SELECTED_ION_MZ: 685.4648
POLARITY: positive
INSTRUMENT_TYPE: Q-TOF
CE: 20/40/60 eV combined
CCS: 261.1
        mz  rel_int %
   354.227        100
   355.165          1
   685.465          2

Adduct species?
[2M+Na]+
So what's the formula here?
C18H29N5O
